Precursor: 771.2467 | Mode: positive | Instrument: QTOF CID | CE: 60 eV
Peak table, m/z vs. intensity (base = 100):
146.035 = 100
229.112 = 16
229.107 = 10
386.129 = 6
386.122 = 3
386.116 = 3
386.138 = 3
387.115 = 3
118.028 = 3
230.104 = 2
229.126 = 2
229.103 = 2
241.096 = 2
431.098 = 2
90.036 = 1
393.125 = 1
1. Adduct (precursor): [2M+H]+
2. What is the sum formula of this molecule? C18H19N5O3S
3. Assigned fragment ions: 146.035 C7H4N3O+
4. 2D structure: c1cccc(S(=O)(=O)NC2CCN(C(=O)c3ccc4[nH]nnc4c3)CC2)c1
5. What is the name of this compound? N-[1-(1H-1,2,3-benzotriazole-5-carbonyl)piperidin-4-yl]benzenesulfonamide
